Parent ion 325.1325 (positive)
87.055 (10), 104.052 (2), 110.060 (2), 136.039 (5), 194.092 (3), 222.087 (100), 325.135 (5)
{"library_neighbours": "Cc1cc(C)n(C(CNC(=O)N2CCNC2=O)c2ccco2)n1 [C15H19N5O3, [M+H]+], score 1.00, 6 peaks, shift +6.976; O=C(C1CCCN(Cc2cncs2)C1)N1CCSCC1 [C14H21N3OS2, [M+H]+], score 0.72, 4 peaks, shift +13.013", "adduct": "[M+H]+", "neutral_mass": "324.1256", "candidate_formulas": "C14H20N4O3S (-1.2 ppm), C16H21ClN2O3 (+3.6 ppm), C11H21FN4O4S (-4.7 ppm); 22 CHNOPSFCl formulas within 5 ppm", "formula": "C14H20N4O3S", "fragments": "222.087 C10H12N3O3+, 136.039 C7H6NO2+, 87.055 C3H7N2O+", "smiles": "O=C1NCCN1C(=O)NCC(c1ccco1)N1CCSCC1", "instrument": "Orbitrap ID-X", "collision_energy": "20% (normalized)"}
